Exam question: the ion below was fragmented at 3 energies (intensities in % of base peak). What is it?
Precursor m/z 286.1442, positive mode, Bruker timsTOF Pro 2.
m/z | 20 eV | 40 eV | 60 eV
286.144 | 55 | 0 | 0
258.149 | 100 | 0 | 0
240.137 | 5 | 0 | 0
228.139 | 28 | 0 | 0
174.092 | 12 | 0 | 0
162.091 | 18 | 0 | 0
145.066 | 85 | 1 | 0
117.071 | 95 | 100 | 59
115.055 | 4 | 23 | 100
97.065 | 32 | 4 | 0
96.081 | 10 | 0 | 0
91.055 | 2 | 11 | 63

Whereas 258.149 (C16H20NO2+) is the most intense fragment under gentle conditions, 115.055 (C9H7+) prevails under harsh ones.
1. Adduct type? [M+H-NH3]+
2. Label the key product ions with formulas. 258.149 C16H20NO2+, 228.139 C15H18NO+, 174.092 C11H12NO+, 162.091 C10H12NO+, 145.066 C10H9O+, 117.071 C9H9+, 115.055 C9H7+, 97.065 C6H9O+
3. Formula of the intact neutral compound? C17H22N2O3
4. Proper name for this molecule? 4-{[(1-phenylcyclopropyl)formamido]methyl}oxane-4-carboxamide
5. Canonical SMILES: NC(=O)C1(CNC(=O)C2(c3ccccc3)CC2)CCOCC1
